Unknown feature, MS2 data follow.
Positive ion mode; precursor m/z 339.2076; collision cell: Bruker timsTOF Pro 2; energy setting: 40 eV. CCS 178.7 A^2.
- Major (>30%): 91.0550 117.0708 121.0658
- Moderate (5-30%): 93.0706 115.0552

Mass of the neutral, [M+H]+ basis: 339.2076 - 1.0073 = 338.2003 Da
Neutral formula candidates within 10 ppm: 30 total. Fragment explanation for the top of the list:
C14H26N8S +0.6 ppm, 100%
C19H31O3P -2.2 ppm, 100%
C21H26N2O2 +2.6 ppm, 100%
C16H27ClN6 +5.2 ppm, 100%
C16H24F2N6 -8.1 ppm, 100%
Coverage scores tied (C21H26N2O2, C14H26N8S); formula set to C21H26N2O2 (+2.6 ppm, RDBE 10).
Formulas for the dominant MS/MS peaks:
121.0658 C8H9O+, loss of C13H18N2O
117.0708 C9H9+, loss of C12H18N2O2
115.0552 C9H7+, loss of C12H20N2O2
93.0706 C7H9+, loss of C14H18N2O2
91.0550 C7H7+, loss of C14H20N2O2; benzyl/tropylium
This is 3-(2,3-dihydro-1H-inden-1-yl)-1-[(2-methoxyphenyl)methyl]-3-propylurea (C21H26N2O2): N(CCC)(C(=O)NCc1ccccc1OC)C1CCc2ccccc21
